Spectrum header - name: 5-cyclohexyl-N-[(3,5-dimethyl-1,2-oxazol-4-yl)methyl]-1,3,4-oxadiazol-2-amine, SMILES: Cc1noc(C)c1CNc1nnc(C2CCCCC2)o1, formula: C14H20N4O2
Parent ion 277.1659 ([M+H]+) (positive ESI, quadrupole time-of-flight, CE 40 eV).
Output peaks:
68.0500 238 C4H6N+
81.0702 60 C6H9+
83.0860 66 C6H11+
108.0808 32
110.0604 999 C6H8NO+
125.1082 25 C7H13N2+
151.0873 404 C8H11N2O+
168.1136 639 C8H14N3O+
